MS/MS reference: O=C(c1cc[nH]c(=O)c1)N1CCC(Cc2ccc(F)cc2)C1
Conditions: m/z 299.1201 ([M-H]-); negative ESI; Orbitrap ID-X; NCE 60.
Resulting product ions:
41.9981 9 CNO-, 66.0344 18 C4H4N-,
93.0215 11 C5H3NO-, 94.0293 100 C5H4NO-,
122.0244 6 C6H4NO2-, 189.0663 39 C10H9N2O2-
